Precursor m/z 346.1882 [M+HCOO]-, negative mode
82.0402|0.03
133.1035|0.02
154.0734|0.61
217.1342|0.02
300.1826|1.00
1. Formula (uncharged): C16H23N5O
2. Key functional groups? urea, benzene ring
3. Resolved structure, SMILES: Cc1cc(C)c(CCNC(=O)NCc2ncnn2C)c(C)c1
4. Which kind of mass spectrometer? Bruker timsTOF Pro 2
5. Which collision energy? 20/40/60 eV combined
6. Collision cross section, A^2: 189.7
